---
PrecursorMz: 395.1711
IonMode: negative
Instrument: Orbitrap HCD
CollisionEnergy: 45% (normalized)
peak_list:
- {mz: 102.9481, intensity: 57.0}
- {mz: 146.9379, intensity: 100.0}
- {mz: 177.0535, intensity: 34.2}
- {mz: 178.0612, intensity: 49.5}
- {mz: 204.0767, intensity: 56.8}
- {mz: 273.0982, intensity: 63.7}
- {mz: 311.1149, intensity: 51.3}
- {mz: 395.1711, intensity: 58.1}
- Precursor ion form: [M-H]-
- Determine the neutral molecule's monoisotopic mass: 396.1798
- Possible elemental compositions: C13H28N6O6S (-1.8 ppm), C11H22F2N10O4 (-2.5 ppm), C21H24N4O4 (-3.5 ppm), C14H29F4N2O4P (-4.4 ppm); 53 CHNOPSFCl formulas within 5 ppm
- Which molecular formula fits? C21H24N4O4
- Exercise: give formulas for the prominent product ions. 311.1149 C16H15N4O3-; 273.0982 C13H13N4O3-; 204.0767 C10H10N3O2-; 178.0612 C8H8N3O2-; 177.0535 C8H7N3O2-
- Identify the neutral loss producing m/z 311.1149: C5H8O
- Which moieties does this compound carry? amide; benzene ring; pyrimidine
- Report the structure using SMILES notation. Cn1c(=O)n(C)c(=O)c2cc(C(=O)NCc3ccccc3)n(CC3CCCO3)c21
